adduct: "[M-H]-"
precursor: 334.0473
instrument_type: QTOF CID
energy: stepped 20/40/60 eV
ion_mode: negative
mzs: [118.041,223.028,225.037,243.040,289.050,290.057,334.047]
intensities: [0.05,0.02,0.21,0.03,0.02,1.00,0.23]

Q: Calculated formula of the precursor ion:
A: C15H10F2N3O2S-
Q: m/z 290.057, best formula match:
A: C14H10F2N3S-
Q: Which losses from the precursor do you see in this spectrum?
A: CO2 (carbon dioxide) to 290.057
Q: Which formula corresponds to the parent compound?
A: C15H11F2N3O2S
Q: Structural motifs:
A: carboxylic acid, benzene ring, pyrazole, thiazole
Q: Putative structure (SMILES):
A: O=C(O)c1ccc2nc(C=Cc3cnn(CC(F)F)c3)sc2c1
